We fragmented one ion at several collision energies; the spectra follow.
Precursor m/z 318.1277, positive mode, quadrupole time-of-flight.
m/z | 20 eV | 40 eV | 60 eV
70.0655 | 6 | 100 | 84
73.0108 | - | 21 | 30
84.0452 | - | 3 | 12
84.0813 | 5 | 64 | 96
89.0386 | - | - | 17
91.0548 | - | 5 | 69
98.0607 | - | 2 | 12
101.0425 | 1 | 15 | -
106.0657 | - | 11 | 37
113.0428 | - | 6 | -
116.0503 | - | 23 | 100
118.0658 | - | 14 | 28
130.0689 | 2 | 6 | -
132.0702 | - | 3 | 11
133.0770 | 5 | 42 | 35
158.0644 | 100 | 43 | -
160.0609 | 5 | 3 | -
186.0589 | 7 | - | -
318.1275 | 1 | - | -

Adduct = [M+H]+
Fragments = 158.0644 C7H12NOS+; 133.0770 C8H9N2+; 98.0607 C5H8NO+; 91.0548 C7H7+; 89.0386 C7H5+; 84.0813 C5H10N+; 84.0452 C4H6NO+; 73.0108 C3H5S+
Formula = C16H19N3O2S
Name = 2-({[3-(2-methylphenyl)-1,2,4-oxadiazol-5-yl]methyl}sulfanyl)-N-(prop-2-en-1-yl)propanamide
Smiles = c1ccc(-c2noc(CSC(C)C(=O)NCC=C)n2)c(C)c1
